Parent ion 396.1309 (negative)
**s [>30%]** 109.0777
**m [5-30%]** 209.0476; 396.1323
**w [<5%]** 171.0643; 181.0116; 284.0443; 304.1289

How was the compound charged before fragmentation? [M-H]-. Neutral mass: 397.1384. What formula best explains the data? C17H21F2N5O2S. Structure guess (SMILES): CN(Cc1ccc(OC(F)F)cc1)C(=O)CSc1nnnn1C1CCCC1. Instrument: Bruker timsTOF Pro 2. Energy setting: 20/40/60 eV combined. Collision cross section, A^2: 193.3.
